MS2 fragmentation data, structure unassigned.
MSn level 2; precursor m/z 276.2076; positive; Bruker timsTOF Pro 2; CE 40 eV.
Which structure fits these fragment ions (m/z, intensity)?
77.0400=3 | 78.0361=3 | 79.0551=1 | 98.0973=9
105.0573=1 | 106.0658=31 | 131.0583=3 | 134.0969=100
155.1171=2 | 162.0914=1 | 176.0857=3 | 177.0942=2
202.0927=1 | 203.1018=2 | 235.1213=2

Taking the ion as [M+H]+, the neutral mass is 276.2076 - 1.0073 = 275.2003 Da.
Accurate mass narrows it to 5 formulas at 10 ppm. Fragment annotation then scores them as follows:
C16H25N3O +2.0 ppm, 91%
C13H26FN3O2 -2.1 ppm, 11%
C14H30NO2P -4.0 ppm, 7%
C9H22FN9 +7.6 ppm, 9%
Top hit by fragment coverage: C16H25N3O [+2.0 ppm, RDBE 6]
Fragment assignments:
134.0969 C9H12N+, loss of C7H14N2O
106.0658 C7H8N+, loss of C9H18N2O
98.0973 C6H12N+, loss of C10H14N2O
77.0400 C6H5+, loss of C10H21N3O; phenyl
Annotated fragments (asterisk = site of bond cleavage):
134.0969 *CN(CC)c1ccccc1
98.0973 *C1CCCN(C)C1
77.0400 *c1ccccc1
Identity: 2-[ethyl(phenyl)amino]-N-(1-methylpiperidin-3-yl)acetamide, C16H25N3O, structure CCN(CC(=O)NC1CCCN(C)C1)c1ccccc1.
